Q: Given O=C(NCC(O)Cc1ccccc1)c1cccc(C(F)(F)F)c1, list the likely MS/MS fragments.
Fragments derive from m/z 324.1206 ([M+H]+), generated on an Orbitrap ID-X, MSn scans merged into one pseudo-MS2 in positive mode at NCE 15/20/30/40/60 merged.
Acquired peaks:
63.0229 10
65.0385 8
75.0228 6
91.0540 28
100.0180 5
113.0396 6
115.0540 29
117.0698 100
125.0183 5
140.0304 36
145.0258 45
148.0304 15
167.0854 8
173.0207 81
190.0474 7
202.0475 10
218.0777 41
306.1102 75
324.1204 19
